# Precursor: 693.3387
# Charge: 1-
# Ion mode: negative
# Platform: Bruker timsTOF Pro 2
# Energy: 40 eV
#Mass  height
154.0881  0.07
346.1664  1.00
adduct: [2M-H]-
formula: C19H25NO5
fragments: 346.1664 C19H24NO5-, 154.0881 C8H12NO2-
groups: carboxylic acid, amide, methoxy, benzene ring
name: 3-(3-methoxyphenyl)-3-({6-oxaspiro[2.5]octan-1-yl}formamido)butanoic acid
smiles: COc1cccc(C(C)(CC(=O)O)NC(=O)C2CC23CCOCC3)c1
